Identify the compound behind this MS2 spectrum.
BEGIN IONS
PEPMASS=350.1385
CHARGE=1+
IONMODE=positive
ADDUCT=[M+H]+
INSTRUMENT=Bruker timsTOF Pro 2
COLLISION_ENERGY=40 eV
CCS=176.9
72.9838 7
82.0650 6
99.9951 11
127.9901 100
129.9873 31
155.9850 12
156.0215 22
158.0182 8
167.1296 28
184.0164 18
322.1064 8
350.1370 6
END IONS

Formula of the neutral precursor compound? C16H20ClN5O2
Annotation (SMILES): CCOc1ccc(Cl)c(C(=O)N2CCC(c3nncn3C)CC2)n1
